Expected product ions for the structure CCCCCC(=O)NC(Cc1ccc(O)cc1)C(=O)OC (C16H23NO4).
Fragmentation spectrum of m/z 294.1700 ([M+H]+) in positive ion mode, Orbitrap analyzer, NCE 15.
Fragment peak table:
Large (> 30 %): 136.0755 [C8H10NO+] 196.0968 [C10H14NO3+]
Medium (5–30 %): 179.0703 [C10H11O3+] 234.1490 [C14H20NO2+]
Small (≤ 5 %): 71.0854 [C5H11+] 99.0803 [C6H11O+] 294.1710 [C16H24NO4+]
